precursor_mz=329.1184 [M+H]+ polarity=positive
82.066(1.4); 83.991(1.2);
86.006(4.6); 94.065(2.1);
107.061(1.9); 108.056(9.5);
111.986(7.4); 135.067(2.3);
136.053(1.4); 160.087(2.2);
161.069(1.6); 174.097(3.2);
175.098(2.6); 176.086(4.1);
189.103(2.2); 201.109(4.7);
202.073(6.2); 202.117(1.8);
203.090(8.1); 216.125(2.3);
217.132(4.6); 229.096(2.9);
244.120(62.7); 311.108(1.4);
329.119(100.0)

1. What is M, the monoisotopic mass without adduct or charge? 328.1106
2. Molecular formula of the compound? C15H16N6OS
3. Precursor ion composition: C15H17N6OS+
4. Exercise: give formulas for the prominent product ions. 111.986 C4H2NOS+, 86.006 C3H4NS+
5. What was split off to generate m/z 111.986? C11H15N5
6. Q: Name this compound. N-[2-(1-methyl-1H-pyrazol-4-yl)-5H,6H,7H,8H-imidazo[1,2-a]pyridin-3-yl]-1,3-thiazole-4-carboxamide
7. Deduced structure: Cn1cc(-c2nc3n(c2NC(=O)c2cscn2)CCCC3)cn1
8. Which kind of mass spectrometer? Bruker timsTOF Pro 2
9. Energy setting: stepped 20/40/60 eV
10. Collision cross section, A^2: 179.4
